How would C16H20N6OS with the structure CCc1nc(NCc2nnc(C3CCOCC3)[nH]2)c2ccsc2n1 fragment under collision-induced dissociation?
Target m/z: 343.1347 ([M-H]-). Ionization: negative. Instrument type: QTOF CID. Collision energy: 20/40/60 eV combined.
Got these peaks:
343.135 (48, C16H19N6OS-), 178.044 (100, C8H8N3S-), 123.002 (7), 121.995 (3), 95.992 (5)
